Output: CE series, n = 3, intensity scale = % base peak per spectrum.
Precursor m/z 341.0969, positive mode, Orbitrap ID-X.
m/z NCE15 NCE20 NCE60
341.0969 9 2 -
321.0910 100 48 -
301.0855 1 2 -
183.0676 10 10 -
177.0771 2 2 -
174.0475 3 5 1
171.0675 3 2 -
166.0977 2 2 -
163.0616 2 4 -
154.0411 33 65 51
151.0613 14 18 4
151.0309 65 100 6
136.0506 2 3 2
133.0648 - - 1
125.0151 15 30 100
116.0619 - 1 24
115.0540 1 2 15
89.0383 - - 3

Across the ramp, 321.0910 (C15H15ClFN4O+) is the base peak at the low end and 125.0151 (C7H6Cl+) at the high end.
Which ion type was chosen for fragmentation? [M+H]+
Neutral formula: C15H15ClF2N4O
Report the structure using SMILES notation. Cn1ncc(NC(=O)N2CC(c3ccc(Cl)cc3)C2)c1C(F)F
